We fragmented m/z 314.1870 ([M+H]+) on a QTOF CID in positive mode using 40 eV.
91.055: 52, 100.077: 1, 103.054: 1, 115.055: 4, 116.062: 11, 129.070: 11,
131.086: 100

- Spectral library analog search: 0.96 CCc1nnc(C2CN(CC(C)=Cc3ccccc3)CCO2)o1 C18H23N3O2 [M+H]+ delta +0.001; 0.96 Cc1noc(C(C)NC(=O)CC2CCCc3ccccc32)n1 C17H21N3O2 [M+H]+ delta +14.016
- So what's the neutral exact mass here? 313.1790
- Which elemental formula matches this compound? C18H23N3O2
- Write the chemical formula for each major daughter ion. 131.086 C10H11+; 129.070 C10H9+; 116.062 C9H8+; 115.055 C9H7+; 91.055 C7H7+
- Tentative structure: CC(=Cc1ccccc1)CN1CC(C)OC(c2nnc(C)o2)C1
- Title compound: rac-(2R,6R)-2-methyl-6-(5-methyl-1,3,4-oxadiazol-2-yl)-4-(2-methyl-3-phenylprop-2-en-1-yl)morpholine
